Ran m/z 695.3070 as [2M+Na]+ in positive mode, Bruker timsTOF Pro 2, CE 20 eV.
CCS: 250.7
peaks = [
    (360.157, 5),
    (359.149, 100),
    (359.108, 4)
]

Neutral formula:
C19H20N4O2
